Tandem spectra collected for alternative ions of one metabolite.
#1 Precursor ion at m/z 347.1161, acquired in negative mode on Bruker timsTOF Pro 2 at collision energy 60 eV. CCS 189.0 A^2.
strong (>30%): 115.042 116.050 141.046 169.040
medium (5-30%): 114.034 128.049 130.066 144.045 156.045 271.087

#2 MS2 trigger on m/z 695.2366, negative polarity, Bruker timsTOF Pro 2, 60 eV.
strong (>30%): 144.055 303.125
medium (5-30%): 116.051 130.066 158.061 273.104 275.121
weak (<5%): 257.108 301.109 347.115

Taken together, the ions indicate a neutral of 348.1234 from 347.1161 as [M-H]-; 348.1219 from 695.2366 as [2M-H]-.
- Which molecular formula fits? C19H16N4O3
- Main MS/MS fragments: from the [2M-H]- precursor, 303.125 C18H15N4O-, 158.061 C10H8NO-, 144.055 C8H6N3-, 130.066 C9H8N-, 116.051 C8H6N-
- What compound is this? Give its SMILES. O=C(O)C1Cc2ccccc2CN1C(=O)c1ccc(-n2ccnn2)cc1
